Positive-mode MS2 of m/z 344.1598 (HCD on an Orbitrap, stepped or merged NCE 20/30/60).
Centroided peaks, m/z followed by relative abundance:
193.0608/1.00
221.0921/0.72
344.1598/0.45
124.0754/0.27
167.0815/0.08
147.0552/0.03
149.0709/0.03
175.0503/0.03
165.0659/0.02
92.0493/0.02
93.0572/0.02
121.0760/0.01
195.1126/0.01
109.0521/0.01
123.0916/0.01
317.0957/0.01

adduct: [M+H]+
formula: C18H21N3O4
smiles: CCOC(=O)c1cc(NC(=O)Nc2cccc(OC)c2)c(C)nc1C
